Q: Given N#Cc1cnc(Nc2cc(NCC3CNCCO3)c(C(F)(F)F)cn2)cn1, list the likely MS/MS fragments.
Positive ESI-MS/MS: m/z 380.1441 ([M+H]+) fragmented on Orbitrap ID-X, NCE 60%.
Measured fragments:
m/z | intensità % | assegnazione
--- | --- | ---
56.0492 | 100 | C3H6N+
58.0649 | 10 | C3H8N+
70.0648 | 17 | C4H8N+
74.0597 | 8 | C3H8NO+
86.0597 | 32 | C4H8NO+
156.0554 | 7 | 
181.0507 | 9 | C10H5N4+
201.0571 | 14 | 
228.0683 | 9 | C11H7FN5+
235.0732 | 7 | 
251.0680 | 8 | 
255.0791 | 49 | C12H8FN6+
